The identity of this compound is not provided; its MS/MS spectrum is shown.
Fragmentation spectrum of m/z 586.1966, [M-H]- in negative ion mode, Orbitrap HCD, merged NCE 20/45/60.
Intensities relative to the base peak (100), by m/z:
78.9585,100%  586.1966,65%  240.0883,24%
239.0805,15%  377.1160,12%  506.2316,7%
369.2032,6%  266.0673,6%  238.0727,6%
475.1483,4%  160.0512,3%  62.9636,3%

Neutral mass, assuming [M-H]-: 586.1966 + 1.0073 = 587.2039 Da.
Of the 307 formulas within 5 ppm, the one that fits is C26H31FN7O6P (-3.2 ppm, RDBE 15).
Proposed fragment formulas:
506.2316 C26H29FN7O3-, loss of metaphosphoric acid (HO3P)
475.1483 C20H24N6O6P-, loss of C6H6FN
160.0512 C8H6N3O-, loss of C18H24FN4O5P
78.9585 O3P-, loss of C26H30FN7O3; metaphosphate
Rough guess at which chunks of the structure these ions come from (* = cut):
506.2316 *OCCN(CC)CCCOc1ccc2c(Nc3cc(CC(=O)Nc4cccc(F)c4)[nH]n3)ncnc2c1
475.1483 *C(=O)Cc1cc(Nc2ncnc3cc(OCCCN(CC)CCOP(=O)(O)O)ccc23)n[nH]1
160.0512 *Nc1ncnc2cc(O*)ccc12
78.9585 *P(=O)(O)O
Taken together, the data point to Barasertib (C26H31FN7O6P; C(COc1ccc2c(Nc3cc(CC(=O)Nc4cccc(F)c4)[nH]n3)ncnc2c1)CN(CC)CCOP(=O)(O)O).
Which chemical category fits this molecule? Organoheterocyclic compounds > Diazanaphthalenes > Benzodiazines
